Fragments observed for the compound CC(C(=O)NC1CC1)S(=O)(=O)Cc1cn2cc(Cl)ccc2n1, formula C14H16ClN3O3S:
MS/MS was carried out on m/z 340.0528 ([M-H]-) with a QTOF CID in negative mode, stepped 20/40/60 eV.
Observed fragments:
> 30 % at m/z 193.0541.
5–30 % at m/z 257.0158 [C10H10ClN2O2S-], 165.0212 [C8H6ClN2-], 127.0067.
≤ 5 % at m/z 228.9809, 126.0109, 93.0011 [C2H5O2S-].
CCS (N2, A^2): 177.7
